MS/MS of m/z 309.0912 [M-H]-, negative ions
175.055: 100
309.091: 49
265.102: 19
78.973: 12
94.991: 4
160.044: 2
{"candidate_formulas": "C14H18N2O4S (-0.8 ppm), C6H18Cl2F2N8 (-4.8 ppm), C9H13F3N6O3 (-5.3 ppm), C16H20Cl2N2 (-6.1 ppm), C12H23O5PS (-6.1 ppm); 57 CHNOPSFCl formulas within 10 ppm", "formula": "C14H18N2O4S", "fragments": "265.102 C13H17N2O2S-; 175.055 C6H11N2O2S-; 78.973 HNO2S-", "smiles": "O=C(O)c1ccc(CNS(=O)(=O)N2CC3CCC2C3)cc1", "instrument": "Bruker timsTOF Pro 2", "collision_energy": "stepped 20/40/60 eV", "ccs": "185.6"}
